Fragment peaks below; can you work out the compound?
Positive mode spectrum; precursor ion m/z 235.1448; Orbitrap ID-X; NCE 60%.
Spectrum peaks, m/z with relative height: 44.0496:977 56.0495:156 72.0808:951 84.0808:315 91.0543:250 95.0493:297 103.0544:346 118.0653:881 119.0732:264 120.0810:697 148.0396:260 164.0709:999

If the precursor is [M+H]+, then M = 235.1448 - 1.0073 = 234.1375 Da.
Q: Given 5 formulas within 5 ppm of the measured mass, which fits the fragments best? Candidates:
C6H18N8S 0.0 ppm, 38%
C10H19FN2O3 -1.9 ppm, 38%
C13H18N2O2 +3.0 ppm, 100%
C11H23O3P -4.1 ppm, 0%
C12H23ClO2 -4.8 ppm, 0%
m/z 118.0653 fits C13H18N2O2 (as C8H8N+) and rules out C6H18N8S.
Final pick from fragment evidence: C13H18N2O2, at +3.0 ppm, RDBE 6.
Given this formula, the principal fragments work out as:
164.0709 C9H10NO2+, loss of C4H9N
120.0810 C8H10N+, loss of C5H9NO2
118.0653 C8H8N+, loss of C5H11NO2
103.0544 C8H7+, loss of C5H12N2O2
84.0808 C5H10N+, loss of C8H9NO2
72.0808 C4H10N+, loss of C9H9NO2
44.0496 C2H6N+, loss of C11H13NO2
Final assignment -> 4-(4-ETHYLPIPERAZIN-1-YL)BENZOIC ACID, C13H18N2O2, CCN1CCN(c2ccc(C(=O)O)cc2)CC1
